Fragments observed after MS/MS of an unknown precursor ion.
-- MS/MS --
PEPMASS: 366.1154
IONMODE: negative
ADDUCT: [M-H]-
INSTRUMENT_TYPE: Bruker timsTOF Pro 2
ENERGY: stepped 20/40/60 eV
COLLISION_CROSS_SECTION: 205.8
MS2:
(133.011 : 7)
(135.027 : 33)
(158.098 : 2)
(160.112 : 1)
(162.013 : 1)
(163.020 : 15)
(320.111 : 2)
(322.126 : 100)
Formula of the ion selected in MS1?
C21H20NO3S-
Losses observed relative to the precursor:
CO2 (carbon dioxide) to 322.126
So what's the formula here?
C21H21NO3S
RDBE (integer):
12
Groups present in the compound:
carboxylic acid, amide, thioether, benzene ring, piperidine
In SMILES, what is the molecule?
O=C(C1CSc2ccccc21)N1CCC(C(=O)O)(c2ccccc2)CC1
